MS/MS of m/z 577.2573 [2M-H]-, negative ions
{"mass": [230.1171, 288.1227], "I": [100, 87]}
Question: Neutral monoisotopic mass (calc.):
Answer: 289.1314
Question: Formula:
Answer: C16H19NO4
Question: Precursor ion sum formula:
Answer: C32H37N2O8-
Question: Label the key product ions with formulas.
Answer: 288.1227 C16H18NO4-; 230.1171 C14H16NO2-
Question: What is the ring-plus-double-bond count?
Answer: 8
Question: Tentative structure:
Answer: Cc1cc(OCC(=O)O)ccc1NC(=O)CC1C=CCC1
Question: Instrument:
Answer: Bruker timsTOF Pro 2
Question: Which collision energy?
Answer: stepped 20/40/60 eV
Question: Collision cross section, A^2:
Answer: 243.3
